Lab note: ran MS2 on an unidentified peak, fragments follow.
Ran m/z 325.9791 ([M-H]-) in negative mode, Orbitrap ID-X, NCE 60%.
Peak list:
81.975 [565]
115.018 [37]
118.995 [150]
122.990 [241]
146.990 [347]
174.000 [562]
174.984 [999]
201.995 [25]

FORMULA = C12H9NO6S2
SMILES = COC(=O)C1=C(O)c2sc(-c3ccco3)cc2S(=O)(=O)N1
